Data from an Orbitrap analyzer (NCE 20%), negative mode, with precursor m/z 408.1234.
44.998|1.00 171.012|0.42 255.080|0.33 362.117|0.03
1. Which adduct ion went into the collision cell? [M+HCOO]-
2. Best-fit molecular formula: C17H21N3O4S
3. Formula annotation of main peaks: 362.117 C17H20N3O4S-; 171.012 C7H7O3S-
4. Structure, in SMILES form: CC(N)CC(=O)NCc1cccnc1Oc1cccc(S(C)(=O)=O)c1
